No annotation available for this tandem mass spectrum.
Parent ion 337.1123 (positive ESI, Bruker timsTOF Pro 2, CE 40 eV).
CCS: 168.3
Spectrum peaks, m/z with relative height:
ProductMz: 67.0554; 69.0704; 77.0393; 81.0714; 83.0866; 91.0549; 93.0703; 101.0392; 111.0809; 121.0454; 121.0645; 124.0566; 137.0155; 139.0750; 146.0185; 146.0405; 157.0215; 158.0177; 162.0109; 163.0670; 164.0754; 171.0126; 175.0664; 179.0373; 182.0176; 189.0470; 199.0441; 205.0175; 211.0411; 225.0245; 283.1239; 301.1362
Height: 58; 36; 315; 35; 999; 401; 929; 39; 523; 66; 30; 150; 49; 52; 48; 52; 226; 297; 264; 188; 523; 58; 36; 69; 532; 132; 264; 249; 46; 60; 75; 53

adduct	[M+H]+
formula	C17H18ClFN2O2
smiles	Fc1cccc(Cl)c1CCc1noc(C23CCCC2OCC3)n1
